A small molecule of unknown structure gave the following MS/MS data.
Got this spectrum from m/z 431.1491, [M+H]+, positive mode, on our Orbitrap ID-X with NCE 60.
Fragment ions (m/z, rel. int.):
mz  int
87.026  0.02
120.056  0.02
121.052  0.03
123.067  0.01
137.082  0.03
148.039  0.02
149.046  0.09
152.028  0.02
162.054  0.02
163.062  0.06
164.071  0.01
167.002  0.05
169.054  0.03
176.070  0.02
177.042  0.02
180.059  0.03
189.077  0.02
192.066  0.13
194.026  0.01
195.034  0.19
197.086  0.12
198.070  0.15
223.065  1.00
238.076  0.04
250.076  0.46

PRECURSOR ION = C19H23N6O4S+
FRAGMENTS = 250.076 C10H12N5OS+, 238.076 C9H12N5OS+, 192.066 C10H10NO3+, 149.046 C6H5N4O+
FORMULA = C19H22N6O4S
RDBE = 12
SMILES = N(C(=O)Cn1nc2nc(N3CCSCC3)ccn2c1=O)c1ccc(OC)c(OC)c1
NAME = N-(3,4-DIMETHOXYPHENYL)-2-[3-OXO-7-(THIOMORPHOLIN-4-YL)-2H,3H-[1,2,4]TRIAZOLO[4,3-A]PYRIMIDIN-2-YL]ACETAMIDE
